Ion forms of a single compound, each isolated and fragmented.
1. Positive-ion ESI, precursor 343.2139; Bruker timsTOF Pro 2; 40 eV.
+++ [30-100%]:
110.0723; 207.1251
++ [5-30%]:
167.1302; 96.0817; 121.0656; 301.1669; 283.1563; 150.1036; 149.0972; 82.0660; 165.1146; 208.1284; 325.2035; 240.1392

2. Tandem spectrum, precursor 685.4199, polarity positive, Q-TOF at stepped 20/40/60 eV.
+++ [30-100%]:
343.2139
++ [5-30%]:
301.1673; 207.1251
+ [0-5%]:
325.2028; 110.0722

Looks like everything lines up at 342.2066 from 343.2139 as [M+H]+, 342.2063 from 685.4199 as [2M+H]+ neutral.
1. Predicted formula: C19H26N4O2
2. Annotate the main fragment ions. from the [M+H]+ precursor, 207.1251 C10H15N4O+; 167.1302 C8H15N4+; 121.0656 C8H9O+; 110.0723 C5H8N3+; 96.0817 C6H10N+
3. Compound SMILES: CC(C)c1ccccc1OCC(=O)N1CCC(c2nncn2C)CC1
